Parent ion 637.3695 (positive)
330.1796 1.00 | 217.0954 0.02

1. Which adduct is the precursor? [2M+Na]+
2. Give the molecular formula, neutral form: C16H25N3O3
3. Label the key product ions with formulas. 330.1796 C16H25N3NaO3+
4. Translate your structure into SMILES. CC(C)(C)C(NC(=O)c1cnn(C2CCCCC2)c1)C(=O)O
5. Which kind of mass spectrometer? Bruker timsTOF Pro 2
6. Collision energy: 20/40/60 eV combined
7. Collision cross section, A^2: 270.3
